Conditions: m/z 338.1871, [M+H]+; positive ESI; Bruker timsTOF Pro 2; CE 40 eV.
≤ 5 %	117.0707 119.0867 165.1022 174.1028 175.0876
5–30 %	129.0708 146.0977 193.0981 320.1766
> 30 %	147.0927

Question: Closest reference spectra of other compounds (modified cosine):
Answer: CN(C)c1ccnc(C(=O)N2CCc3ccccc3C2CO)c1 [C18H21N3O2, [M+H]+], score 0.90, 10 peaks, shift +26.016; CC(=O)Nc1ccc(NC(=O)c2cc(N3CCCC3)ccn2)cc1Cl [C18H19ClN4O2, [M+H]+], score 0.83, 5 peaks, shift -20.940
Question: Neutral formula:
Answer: C20H23N3O2
Question: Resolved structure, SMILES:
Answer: O=C(c1cc(N2CCCC2)ccn1)N1CCc2ccccc2C1CO
Question: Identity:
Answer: {2-[4-(pyrrolidin-1-yl)pyridine-2-carbonyl]-1,2,3,4-tetrahydroisoquinolin-1-yl}methanol
